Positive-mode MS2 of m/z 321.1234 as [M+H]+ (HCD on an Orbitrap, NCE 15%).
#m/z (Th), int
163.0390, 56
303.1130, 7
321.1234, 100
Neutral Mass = 320.1161
Formula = C19H16N2O3
Fragments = 303.1130 C19H15N2O2+; 163.0390 C9H7O3+
Groups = amide; benzene ring; pyridine
Smiles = Cc1ccc2cccc(NC(=O)c3ccc4c(c3)OCCO4)c2n1
